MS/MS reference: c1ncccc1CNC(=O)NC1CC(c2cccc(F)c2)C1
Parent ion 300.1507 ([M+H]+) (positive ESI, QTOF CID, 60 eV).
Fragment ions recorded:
<moz>135.056 109.045 107.061 93.057 92.050 80.049</moz>
<rel>77 4 3 100 14 6</rel>
<annotation>"C7H7N2O+" "C7H6F+" "C6H7N2+" "C6H7N+" "C6H6N+" "C5H6N+"</annotation>
CCS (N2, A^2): 183.8
